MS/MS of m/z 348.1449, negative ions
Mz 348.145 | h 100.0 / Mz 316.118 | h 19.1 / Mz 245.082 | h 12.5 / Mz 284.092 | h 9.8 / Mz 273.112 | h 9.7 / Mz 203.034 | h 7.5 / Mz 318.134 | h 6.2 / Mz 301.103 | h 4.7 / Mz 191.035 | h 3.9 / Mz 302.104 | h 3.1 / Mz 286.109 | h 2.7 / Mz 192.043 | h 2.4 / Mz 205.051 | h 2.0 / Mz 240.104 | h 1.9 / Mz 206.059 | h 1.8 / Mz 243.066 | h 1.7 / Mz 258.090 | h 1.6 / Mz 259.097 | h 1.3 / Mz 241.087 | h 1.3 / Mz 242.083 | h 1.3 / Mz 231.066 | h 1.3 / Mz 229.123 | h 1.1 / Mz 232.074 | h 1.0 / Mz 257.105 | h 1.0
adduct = [M-H]-
formula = C18H23NO6
fragments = 316.118 C17H18NO5-, 284.092 C16H14NO4-, 245.082 C14H13O4-
neutral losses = CH4O (methanol) to 316.118
smiles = N(OC)C(=O)CCC(C)=CCc1c(O)c2c(c(C)c1OC)COC2=O
name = 6-(4-hydroxy-6-methoxy-7-methyl-3-oxo-1,3-dihydro-2-benzofuran-5-yl)-N-methoxy-4-methylhex-4-enamide
instrument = Bruker timsTOF Pro 2
collision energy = 20 eV
ccs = 182.8
